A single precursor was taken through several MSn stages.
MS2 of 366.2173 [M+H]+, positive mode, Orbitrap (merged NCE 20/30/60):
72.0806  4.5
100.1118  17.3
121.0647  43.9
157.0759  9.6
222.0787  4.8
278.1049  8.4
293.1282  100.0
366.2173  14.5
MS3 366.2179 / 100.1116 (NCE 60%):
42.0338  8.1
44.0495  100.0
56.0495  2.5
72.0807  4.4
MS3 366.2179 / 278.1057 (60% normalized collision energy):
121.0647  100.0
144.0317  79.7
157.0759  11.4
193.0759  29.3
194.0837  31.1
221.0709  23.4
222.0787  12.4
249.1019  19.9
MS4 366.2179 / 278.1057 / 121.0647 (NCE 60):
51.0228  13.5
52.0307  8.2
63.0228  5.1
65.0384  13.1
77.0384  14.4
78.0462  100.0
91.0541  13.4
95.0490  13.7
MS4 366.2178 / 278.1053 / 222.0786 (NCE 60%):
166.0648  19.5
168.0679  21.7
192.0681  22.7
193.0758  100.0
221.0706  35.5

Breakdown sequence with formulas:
C22H28N3O2+, minus C16H14N2O2 gives C6H14N+
C22H28N3O2+, minus C5H14N gives C17H14N2O2+, minus C9H5N2O gives C8H9O+
C22H28N3O2+, minus C5H14N gives C17H14N2O2+, minus C3H4O gives C14H10N2O+
- State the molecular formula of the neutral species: C22H27N3O2
- Proposed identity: Caroverine
- Which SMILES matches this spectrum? CCN(CC)CCn1c(=O)c(Cc2ccc(OC)cc2)nc2ccccc21
